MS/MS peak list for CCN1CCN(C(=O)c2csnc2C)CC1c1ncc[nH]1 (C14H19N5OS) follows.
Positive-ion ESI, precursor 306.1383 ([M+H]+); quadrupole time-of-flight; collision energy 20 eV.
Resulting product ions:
mz,intensity,formula
69.045,13,C3H5N2+
112.100,7,C6H12N2+
238.101,100,C11H16N3OS+
306.139,18,C14H20N5OS+
Ion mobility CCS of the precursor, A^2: 168.7
